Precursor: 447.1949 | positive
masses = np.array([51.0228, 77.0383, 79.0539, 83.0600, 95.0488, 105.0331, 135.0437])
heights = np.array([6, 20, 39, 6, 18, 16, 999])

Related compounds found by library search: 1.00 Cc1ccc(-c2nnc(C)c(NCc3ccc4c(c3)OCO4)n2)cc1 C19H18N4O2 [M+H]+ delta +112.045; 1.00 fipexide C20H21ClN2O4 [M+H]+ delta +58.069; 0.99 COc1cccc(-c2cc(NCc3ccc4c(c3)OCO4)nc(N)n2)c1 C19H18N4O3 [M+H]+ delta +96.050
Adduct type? [M+H]+
Exact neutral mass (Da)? 446.1875
Which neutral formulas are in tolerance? C23H30N2O5S (+0.2 ppm), C16H36ClN4O4PS (-1.6 ppm), C17H32F2N2O7S (-4.9 ppm); 92 CHNOPSFCl formulas within 5 ppm
So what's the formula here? C23H30N2O5S
Anything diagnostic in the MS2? 135.0437 = methylenedioxybenzyl or methoxybenzoyl, 77.0383 = phenyl
RDBE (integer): 10
Which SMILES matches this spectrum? C1Oc2ccc(CN3CCN(S(=O)(=O)c4ccc(OCCCC)c(C)c4)CC3)cc2O1
Instrument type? Orbitrap ID-X
Collision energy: 60% (normalized)
